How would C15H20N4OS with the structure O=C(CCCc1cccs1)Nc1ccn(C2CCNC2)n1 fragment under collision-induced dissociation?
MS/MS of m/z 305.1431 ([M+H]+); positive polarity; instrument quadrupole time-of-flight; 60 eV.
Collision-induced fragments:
68.0500[16][C4H6N+] 70.0651[86][C4H8N+] 84.0559[100][C3H6N3+] 91.0548[19] 97.0113[54][C5H5S+] 111.0259[35][C6H7S+] 120.0565[27][C6H6N3+] 135.0269[18][C8H7S+]
CCS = 171.2
